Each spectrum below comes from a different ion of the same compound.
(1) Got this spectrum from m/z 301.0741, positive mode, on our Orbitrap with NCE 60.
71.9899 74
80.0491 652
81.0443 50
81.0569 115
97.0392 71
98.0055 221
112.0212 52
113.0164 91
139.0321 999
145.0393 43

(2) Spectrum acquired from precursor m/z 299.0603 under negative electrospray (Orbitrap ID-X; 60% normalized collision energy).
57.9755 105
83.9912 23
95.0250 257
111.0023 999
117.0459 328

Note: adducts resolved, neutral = 300.0668 from 301.0741 as [M+H]+, 300.0676 from 299.0603 as [M-H]-.
Q: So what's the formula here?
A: C14H12N4O2S
Q: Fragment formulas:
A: from the [M-H]- precursor, 117.0459 C7H5N2-, 111.0023 C4H3N2S-
Q: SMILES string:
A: N#Cc1cccc(NC(=O)OCCSc2ncccn2)c1
Q: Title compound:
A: 2-(2-pyrimidinylsulfanyl)ethyl 3-cyanophenylcarbamate
